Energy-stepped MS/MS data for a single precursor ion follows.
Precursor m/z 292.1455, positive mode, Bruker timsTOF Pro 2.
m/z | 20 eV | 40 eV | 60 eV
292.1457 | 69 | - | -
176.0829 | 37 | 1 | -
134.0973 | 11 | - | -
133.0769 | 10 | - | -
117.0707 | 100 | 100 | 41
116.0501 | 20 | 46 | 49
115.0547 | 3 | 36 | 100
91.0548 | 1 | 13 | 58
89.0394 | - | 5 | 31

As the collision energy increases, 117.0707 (C9H9+) gives way to 115.0547 (C9H7+) as the dominant ion.
adduct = [M+H]+
fragments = 176.0829 C9H10N3O+; 134.0973 C9H12N+; 133.0769 C8H9N2+; 117.0707 C9H9+; 116.0501 C8H6N+; 115.0547 C9H7+; 91.0548 C7H7+; 89.0394 C7H5+
formula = C18H17N3O
smiles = N#Cc1ccc(CNC(=O)NC2Cc3ccccc3C2)cc1
name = 1-[(4-cyanophenyl)methyl]-3-(2,3-dihydro-1H-inden-2-yl)urea
